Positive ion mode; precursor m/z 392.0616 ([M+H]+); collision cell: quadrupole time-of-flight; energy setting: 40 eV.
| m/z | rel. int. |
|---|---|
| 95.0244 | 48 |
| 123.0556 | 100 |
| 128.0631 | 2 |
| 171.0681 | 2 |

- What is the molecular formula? C17H18BrN3O3
- Main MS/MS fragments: 123.0556 C6H7N2O+, 95.0244 C4H3N2O+
- Degree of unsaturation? 10
- Substructures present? carboxylic acid, amide, benzene ring, pyrrolidine, pyrazole, aryl bromide
- 2D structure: CCn1cc(C(=O)N2CC(C(=O)O)C(c3ccc(Br)cc3)C2)cn1
- So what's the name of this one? rac-(3R,4S)-4-(4-bromophenyl)-1-(1-ethyl-1H-pyrazole-4-carbonyl)pyrrolidine-3-carboxylic acid
